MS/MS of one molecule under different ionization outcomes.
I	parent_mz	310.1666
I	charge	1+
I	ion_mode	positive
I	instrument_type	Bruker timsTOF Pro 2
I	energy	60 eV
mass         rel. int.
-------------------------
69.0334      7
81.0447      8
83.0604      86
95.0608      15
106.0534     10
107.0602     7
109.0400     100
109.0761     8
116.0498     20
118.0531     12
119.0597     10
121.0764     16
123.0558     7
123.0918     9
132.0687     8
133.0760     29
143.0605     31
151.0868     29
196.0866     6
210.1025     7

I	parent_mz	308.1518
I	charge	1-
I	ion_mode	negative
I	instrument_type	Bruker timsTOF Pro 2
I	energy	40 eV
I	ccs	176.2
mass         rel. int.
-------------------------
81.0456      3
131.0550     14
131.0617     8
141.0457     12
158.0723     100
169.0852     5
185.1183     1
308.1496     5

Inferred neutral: 309.1593 from 310.1666 as [M+H]+, 309.1591 from 308.1518 as [M-H]-
Provide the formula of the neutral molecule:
C17H19N5O
Fragment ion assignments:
from the [M-H]- precursor, 158.0723 C9H8N3-, 141.0457 C9H5N2-, 131.0617 C8H7N2-, 81.0456 C4H5N2-
In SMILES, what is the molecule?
Cc1cccc2c(NC3CCOC3c3nccn3C)ncnc12
